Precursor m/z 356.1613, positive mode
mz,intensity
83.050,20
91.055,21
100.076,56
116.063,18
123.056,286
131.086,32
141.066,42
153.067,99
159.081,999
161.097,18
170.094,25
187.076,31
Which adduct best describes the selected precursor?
[M+H]+
Possible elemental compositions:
C19H21N3O4 (+2.3 ppm), C11H25N5O6S (+4.1 ppm), C14H22ClN7O2 (+4.7 ppm), C13H22N7O3P (+5.2 ppm), C14H21F4N3O3 (+6.0 ppm); 58 CHNOPSFCl formulas within 10 ppm
Provide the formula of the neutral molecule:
C19H21N3O4
MS2 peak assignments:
159.081 C11H11O+, 153.067 C7H9N2O2+, 141.066 C6H9N2O2+, 123.056 C6H7N2O+, 100.076 C5H10NO+
SMILES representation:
Cc1ccc2c(CC(=O)NC3(c4ncon4)CCOCC3)coc2c1C
What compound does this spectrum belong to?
2-(6,7-dimethyl-1-benzofuran-3-yl)-N-[4-(1,2,4-oxadiazol-3-yl)oxan-4-yl]acetamide
Instrument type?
Bruker timsTOF Pro 2
Energy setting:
40 eV
CCS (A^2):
179.6
